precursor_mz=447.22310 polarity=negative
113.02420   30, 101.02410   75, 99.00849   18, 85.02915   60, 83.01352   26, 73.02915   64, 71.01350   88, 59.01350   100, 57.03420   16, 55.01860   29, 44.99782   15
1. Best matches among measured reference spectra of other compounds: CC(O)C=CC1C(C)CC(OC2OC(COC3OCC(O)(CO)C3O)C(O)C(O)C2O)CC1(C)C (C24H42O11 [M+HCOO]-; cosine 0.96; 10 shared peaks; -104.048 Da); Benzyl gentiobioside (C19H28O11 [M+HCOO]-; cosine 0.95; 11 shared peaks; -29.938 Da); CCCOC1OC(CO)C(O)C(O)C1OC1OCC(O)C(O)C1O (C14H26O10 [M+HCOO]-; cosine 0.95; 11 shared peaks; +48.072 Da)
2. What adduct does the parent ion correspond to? [M-H]-
3. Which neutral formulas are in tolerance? C21H36O10 (-1.1 ppm), C16H33FN10S2 (-2.5 ppm), C22H32N4O6 (-4.0 ppm); 71 CHNOPSFCl formulas within 5 ppm
4. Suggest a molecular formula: C21H36O10
5. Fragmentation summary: 101.02410 C4H5O3-, 71.01350 C3H3O2-, 59.01350 C2H3O2-
6. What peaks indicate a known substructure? 113.02420 = hexuronic-acid or hexose ring fragment, 59.01350 = acetate or sugar cross-ring ion
7. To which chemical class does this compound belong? Prenol lipids / Terpene glycosides
8. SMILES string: C1(C)(C)C2CCC(COC3OC(COC4OCC(O)(CO)C4O)C(O)C(O)C3O)C1C2
9. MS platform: Orbitrap ID-X
10. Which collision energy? NCE 60%
